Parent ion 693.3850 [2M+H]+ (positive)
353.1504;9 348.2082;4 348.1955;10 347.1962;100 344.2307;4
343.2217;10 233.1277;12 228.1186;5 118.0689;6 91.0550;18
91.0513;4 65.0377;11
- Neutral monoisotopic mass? 346.1893
- Give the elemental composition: C19H26N2O4
- What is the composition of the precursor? C38H53N4O8+
- Give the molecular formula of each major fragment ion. 347.1962 C19H27N2O4+; 233.1277 C13H17N2O2+; 91.0550 C7H7+; 65.0377 C5H5+
- Top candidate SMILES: c1cccc(CN2CC(C(=O)NC3(CO)CCOCC3)CCC2=O)c1
- Instrument: Bruker timsTOF Pro 2
- CE: stepped 20/40/60 eV
- Collision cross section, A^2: 260.8
